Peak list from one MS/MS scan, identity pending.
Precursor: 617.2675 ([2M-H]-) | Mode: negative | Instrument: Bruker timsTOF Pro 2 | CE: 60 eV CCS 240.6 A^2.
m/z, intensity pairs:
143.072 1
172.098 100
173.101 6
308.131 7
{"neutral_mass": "309.1376", "formula": "C16H20FNO4", "groups": "carboxylic acid; amide; benzene ring; aryl fluoride", "smiles": "O=C(Cc1ccccc1F)NCC(C(=O)O)C1CCOCC1"}
